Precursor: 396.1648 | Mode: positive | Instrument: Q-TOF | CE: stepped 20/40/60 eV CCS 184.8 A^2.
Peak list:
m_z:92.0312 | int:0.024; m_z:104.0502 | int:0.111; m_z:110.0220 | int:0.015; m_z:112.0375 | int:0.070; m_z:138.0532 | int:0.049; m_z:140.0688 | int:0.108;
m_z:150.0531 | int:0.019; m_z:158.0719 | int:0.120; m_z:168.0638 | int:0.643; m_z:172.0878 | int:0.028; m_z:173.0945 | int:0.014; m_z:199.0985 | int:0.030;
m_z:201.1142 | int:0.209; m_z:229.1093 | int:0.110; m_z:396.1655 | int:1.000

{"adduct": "[M+H]+", "formula": "C18H20F3N5O2", "rdbe": "10", "smiles": "O=C(C1COCCN1CC(F)(F)F)N1CCn2c(nnc2-c2ccccc2)C1"}
